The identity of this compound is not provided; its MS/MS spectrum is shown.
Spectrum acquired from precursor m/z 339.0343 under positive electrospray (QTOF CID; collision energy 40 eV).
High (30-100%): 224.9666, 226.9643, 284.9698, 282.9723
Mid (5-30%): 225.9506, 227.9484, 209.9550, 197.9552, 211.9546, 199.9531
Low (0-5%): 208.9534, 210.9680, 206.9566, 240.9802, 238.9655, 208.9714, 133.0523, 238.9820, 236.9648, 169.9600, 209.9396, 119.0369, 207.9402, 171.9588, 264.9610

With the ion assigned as [M+H]+, the free molecule has mass 339.0343 - 1.0073 = 338.0270.
Allowing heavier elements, C14H15BrN2O3 fits at +1.2 ppm (RDBE 8).
Top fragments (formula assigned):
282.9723 C10H8BrN2O3+, loss of butene (C4H8)
224.9666 C8H6BrN2O+, loss of C6H10O2
208.9714 C8H6BrN2+, loss of C6H10O3
206.9566 C8H4BrN2+, loss of C6H12O3
Product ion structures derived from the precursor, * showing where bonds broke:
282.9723 *OC(=O)Cn1cnc2ccc(Br)cc2c1=O
224.9666 *n1cnc2ccc(Br)cc2c1=O
The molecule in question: tert-butyl 2-(6-bromo-4-oxo-3,4-dihydroquinazolin-3-yl)acetate (C14H15BrN2O3), SMILES c1(Br)ccc2ncn(CC(=O)OC(C)(C)C)c(=O)c2c1.
